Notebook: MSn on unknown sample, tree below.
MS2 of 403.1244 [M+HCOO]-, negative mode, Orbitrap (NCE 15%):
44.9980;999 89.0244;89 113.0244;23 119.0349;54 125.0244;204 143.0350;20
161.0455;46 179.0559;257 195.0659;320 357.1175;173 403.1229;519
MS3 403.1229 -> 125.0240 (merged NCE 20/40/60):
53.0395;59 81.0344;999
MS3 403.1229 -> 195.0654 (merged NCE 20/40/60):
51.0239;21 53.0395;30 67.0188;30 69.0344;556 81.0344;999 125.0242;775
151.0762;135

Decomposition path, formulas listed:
C17H23O11- -(C11H18O8)-> C6H5O3-
C17H23O11- -(C7H12O7)-> C10H11O4-
{"formula": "C16H22O9", "smiles": "C=CC1C(OC2OC(CO)C(O)C(O)C2O)OC=C2C(=O)OCCC21", "name": "Sweroside", "reported_from": "Swertia japonica, Lonicera japonica, Gentiana lutea and 73 more"}
